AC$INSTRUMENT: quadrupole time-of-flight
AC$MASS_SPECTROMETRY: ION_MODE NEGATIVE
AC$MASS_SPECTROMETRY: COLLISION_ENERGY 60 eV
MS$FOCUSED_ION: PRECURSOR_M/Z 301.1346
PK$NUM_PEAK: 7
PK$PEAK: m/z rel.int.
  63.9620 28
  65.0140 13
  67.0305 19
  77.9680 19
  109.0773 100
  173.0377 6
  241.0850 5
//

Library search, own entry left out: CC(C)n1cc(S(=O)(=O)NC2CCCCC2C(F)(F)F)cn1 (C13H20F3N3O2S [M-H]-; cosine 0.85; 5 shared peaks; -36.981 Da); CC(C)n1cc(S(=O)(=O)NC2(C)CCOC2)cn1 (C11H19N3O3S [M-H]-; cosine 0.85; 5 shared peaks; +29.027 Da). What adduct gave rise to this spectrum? [M-H]-. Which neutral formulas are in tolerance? C12H22N4O3S (+2.0 ppm), C17H19FN2O2 (-3.9 ppm), C12H22F4N2S (-7.0 ppm), C9H24Cl2N6O (+10.0 ppm); 32 CHNOPSFCl formulas within 10 ppm. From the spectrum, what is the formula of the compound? C12H22N4O3S. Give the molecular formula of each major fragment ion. 109.0773 C6H9N2-, 67.0305 C3H3N2-, 63.9620 O2S-. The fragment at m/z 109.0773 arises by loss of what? C6H12N2O3S. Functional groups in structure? primary amine, sulfonamide, pyrazole. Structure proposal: CC(C)n1cc(S(=O)(=O)NC2(CN)CCOCC2)cn1.
